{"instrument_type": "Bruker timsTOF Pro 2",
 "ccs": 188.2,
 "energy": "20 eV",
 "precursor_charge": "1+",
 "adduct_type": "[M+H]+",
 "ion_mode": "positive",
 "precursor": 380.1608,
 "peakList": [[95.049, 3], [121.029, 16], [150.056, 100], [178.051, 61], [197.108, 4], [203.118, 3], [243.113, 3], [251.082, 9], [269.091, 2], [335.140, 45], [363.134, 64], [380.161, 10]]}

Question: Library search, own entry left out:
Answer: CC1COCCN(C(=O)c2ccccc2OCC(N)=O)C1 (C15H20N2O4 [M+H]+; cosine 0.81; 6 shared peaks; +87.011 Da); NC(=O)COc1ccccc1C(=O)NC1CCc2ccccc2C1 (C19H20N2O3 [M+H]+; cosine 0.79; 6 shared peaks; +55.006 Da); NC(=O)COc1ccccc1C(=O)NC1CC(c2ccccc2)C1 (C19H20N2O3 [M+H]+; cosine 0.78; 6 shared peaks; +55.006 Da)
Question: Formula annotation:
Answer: C21H21N3O4
Question: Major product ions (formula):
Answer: 363.134 C21H19N2O4+, 178.051 C9H8NO3+, 150.056 C8H8NO2+
Question: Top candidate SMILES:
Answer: NC(=O)c1ccccc1OCC(=O)N1c2ccccc2NC(=O)C12CCCC2
Question: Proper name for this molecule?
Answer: 2-(2-oxo-2-{3'-oxo-3',4'-dihydro-1'H-spiro[cyclopentane-1,2'-quinoxalin]-1'-yl}ethoxy)benzamide
